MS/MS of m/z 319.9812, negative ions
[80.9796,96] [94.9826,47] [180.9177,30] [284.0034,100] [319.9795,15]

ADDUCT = [M-H]-
CANDIDATE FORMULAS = C8H3F3N5O4P (+3.1 ppm), C11H12ClNO4S2 (-3.6 ppm), C9H12Cl2F2NO3P (-4.7 ppm); 38 CHNOPSFCl formulas within 5 ppm
FORMULA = C11H12ClNO4S2
RDBE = 6
SMILES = COC(CNS(=O)(=O)c1ccc(Cl)s1)c1ccco1
INSTRUMENT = Orbitrap ID-X
COLLISION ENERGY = NCE 30
